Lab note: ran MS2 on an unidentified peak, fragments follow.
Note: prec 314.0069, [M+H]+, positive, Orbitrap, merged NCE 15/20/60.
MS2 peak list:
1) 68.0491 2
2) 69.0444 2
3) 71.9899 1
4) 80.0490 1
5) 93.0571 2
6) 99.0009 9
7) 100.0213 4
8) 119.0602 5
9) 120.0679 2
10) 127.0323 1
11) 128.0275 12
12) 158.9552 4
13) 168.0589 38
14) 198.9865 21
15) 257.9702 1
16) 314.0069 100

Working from [M+H]+: M = 314.0069 - 1.0073 = 312.9996 Da.
Allowing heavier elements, C10H12BrN5S fits at -0.2 ppm (RDBE 7).
How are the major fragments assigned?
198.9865 C7H8BrN2+, loss of C3H5N3S
168.0589 C7H10N3S+, loss of C3H3BrN2
128.0275 C4H6N3S+, loss of C6H7BrN2
119.0602 C7H7N2+, loss of C3H6BrN3S
99.0009 C3H3N2S+, loss of C7H10BrN3
Structural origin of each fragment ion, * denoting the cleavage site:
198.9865 *CC(C*)Cn1cc(Br)cn1
168.0589 *CC1CN(c2nnc(C)s2)C1
99.0009 *c1nnc(C)s1
The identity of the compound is Cc1nnc(N2CC(Cn3cc(Br)cn3)C2)s1, formula C10H12BrN5S.
